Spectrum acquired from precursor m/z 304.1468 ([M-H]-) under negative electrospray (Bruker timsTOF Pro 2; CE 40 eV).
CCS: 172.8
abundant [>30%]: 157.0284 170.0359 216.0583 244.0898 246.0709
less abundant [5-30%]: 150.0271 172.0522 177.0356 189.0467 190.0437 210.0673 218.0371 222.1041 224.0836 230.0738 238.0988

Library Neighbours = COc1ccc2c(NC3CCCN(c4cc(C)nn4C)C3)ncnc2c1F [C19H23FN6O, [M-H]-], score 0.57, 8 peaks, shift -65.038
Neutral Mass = 305.1540
Formula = C16H20FN3O2
Fragments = 246.0709 C12H9FN3O2-, 244.0898 C13H11FN3O-, 230.0738 C12H9FN3O-, 216.0583 C11H7FN3O-, 170.0359 C9H4N3O-
Groups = methoxy, benzene ring, pyrimidine, aryl fluoride
Smiles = CCCC1(Nc2ncnc3c(F)c(OC)ccc23)CCOC1
